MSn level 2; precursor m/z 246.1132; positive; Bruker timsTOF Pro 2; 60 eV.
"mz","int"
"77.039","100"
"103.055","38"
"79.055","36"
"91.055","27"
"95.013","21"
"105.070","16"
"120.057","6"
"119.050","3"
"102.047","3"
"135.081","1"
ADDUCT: [M+H]+
FORMULA: C14H15NO3
GROUPS: amide; methoxy; benzene ring; furan
SMILES: COc1ccccc1CCNC(=O)c1ccco1
